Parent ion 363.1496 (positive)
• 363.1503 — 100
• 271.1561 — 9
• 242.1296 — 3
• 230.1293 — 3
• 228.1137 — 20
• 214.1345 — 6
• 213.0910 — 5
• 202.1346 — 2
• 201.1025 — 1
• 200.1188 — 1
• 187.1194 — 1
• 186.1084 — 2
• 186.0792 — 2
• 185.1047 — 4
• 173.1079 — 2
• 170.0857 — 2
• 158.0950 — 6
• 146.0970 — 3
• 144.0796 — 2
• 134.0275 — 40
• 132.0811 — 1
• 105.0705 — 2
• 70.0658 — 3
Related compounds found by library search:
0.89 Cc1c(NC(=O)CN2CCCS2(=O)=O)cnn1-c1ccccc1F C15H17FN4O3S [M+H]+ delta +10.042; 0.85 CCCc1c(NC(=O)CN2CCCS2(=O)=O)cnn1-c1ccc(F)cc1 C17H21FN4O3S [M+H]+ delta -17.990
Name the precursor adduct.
[M+H]+
What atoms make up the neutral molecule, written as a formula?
C17H22N4O3S
The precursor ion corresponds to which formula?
C17H23N4O3S+
Give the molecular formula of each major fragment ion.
271.1561 C15H19N4O+, 228.1137 C13H14N3O+, 214.1345 C13H16N3+, 134.0275 C4H8NO2S+
Structure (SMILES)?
O=S1(=O)CCCN1CC(=O)Nc1cnn(-c2cc(C)ccc2C)c1C
Which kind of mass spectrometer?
Bruker timsTOF Pro 2
CE:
20/40/60 eV combined
CCS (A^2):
189.5
